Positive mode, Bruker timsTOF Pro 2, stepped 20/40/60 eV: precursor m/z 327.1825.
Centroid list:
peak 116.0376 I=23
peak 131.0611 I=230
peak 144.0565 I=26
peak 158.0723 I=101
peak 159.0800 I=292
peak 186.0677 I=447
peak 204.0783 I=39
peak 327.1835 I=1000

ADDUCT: [M+H]+
NEUTRAL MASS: 326.1743
CANDIDATE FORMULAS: C13H25F3N4S (+0.1 ppm), C18H22N4O2 (+2.9 ppm), C14H27FO7 (+3.5 ppm), C15H23F5N2 (-8.9 ppm), C23H22N2 (-9.4 ppm); 32 CHNOPSFCl formulas within 10 ppm
FORMULA: C18H22N4O2
FRAGMENTS: 186.0677 C10H8N3O+, 158.0723 C9H8N3+, 131.0611 C8H7N2+
SMILES: CNc1ncnc2cc(C(=O)N3CCCC3C3CCCO3)ccc12
NAME: N-methyl-7-[2-(oxolan-2-yl)pyrrolidine-1-carbonyl]quinazolin-4-amine
